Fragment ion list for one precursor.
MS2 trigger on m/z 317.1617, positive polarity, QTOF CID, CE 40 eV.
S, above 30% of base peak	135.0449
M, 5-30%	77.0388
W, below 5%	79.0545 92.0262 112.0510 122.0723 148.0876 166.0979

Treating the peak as [M+H]+ leaves a neutral of 317.1617 - 1.0073 = 316.1544 Da.
36 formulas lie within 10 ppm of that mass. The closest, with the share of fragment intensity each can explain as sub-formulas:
C9H20N10OS +0.6 ppm, 100%
C13H21FN4O4 -0.8 ppm, 100%
C16H20N4O3 +2.8 ppm, 100%
Result: C16H20N4O3 (+2.8 ppm, RDBE 9). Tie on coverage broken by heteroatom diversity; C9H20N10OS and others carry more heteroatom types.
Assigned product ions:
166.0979 C8H12N3O+, loss of C8H9NO2
148.0876 C8H10N3+, loss of C8H11NO3
135.0449 C8H7O2+, loss of C8H14N4O; methylenedioxybenzyl or methoxybenzoyl
77.0388 C6H5+, loss of C10H16N4O3; phenyl
Solution: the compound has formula C16H20N4O3 and SMILES c1ccc(C(=O)NCC2CCC(c3nc(C)n[nH]3)O2)c(OC)c1.
